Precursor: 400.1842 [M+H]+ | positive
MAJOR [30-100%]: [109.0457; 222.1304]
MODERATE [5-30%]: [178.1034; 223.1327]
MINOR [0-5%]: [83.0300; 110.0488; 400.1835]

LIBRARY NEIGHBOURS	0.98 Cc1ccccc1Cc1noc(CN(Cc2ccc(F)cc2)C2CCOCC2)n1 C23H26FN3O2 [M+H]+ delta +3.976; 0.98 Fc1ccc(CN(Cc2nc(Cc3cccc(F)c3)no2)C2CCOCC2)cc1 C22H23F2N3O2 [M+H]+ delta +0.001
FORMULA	C22H23F2N3O2
SMILES	Fc1ccc(Cc2noc(CN(Cc3ccc(F)cc3)C3CCOCC3)n2)cc1
INSTRUMENT	Bruker timsTOF Pro 2
COLLISION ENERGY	20/40/60 eV combined
CCS	190.5
